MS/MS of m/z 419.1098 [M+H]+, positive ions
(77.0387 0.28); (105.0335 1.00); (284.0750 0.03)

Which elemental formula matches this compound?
C20H22N2O4S2
Count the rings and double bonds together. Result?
11
Substructures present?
amide, sulfone, benzene ring, thiophene
Any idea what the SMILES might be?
O=C(Nc1sc2c(c1C(=O)NC1CCS(=O)(=O)C1)CCCC2)c1ccccc1
Which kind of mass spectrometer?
Bruker timsTOF Pro 2
Collision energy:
60 eV
CCS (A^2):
202.1
